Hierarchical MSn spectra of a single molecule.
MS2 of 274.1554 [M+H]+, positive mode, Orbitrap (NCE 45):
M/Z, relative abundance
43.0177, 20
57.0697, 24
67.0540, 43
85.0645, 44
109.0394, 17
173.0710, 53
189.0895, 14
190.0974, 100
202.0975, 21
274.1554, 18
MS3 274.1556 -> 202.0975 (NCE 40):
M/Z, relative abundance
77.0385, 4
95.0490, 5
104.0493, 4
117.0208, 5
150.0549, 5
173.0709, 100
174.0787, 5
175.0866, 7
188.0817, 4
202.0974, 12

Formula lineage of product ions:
C15H20N3O2+ -(C4H8O)-> C11H12N3O+
Question: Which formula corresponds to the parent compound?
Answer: C15H19N3O2
Question: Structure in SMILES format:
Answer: C1COC(CNc2nc3ccc(OC)cc3nc2C)C1
